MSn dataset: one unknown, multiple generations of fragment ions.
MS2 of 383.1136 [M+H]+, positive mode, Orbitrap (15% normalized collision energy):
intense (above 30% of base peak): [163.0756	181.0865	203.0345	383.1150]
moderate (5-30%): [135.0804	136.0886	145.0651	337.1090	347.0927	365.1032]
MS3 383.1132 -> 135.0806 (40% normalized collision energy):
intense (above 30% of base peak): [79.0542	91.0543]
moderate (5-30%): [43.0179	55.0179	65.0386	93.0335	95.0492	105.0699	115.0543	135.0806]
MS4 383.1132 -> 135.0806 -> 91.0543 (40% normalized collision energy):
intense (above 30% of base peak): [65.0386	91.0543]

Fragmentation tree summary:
C21H19O7+ -(C12H8O6)-> C9H11O+ -(C2H4O)-> C7H7+
- Anyone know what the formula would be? C21H18O7
- Likely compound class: Furanocoumarins
- Structural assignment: C1(C)(CC2C=C(C)C(=O)O2)OC1COc1c2occc2cc2ccc(=O)oc12
- Compound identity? 2',3'-Epoxyindicolactone
